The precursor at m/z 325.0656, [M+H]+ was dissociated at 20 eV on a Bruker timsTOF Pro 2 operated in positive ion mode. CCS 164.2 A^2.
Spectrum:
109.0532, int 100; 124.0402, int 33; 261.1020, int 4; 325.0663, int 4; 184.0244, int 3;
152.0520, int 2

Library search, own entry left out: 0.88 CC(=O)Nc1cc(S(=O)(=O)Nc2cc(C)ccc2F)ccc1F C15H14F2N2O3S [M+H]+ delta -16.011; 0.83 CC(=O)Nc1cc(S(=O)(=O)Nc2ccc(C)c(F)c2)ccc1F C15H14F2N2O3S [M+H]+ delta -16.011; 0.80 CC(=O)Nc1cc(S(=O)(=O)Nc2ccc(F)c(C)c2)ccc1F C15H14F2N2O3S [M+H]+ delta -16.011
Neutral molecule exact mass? 324.0580
Which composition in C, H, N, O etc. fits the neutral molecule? C14H13FN2O4S
Precursor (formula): C14H14FN2O4S+
Structural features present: amide, phenol, aniline nitrogen, sulfonamide, benzene ring, aryl fluoride
What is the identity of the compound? N-{2-fluoro-5-[(3-hydroxyphenyl)sulfamoyl]phenyl}acetamide
Enter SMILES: CC(=O)Nc1cc(S(=O)(=O)Nc2cccc(O)c2)ccc1F
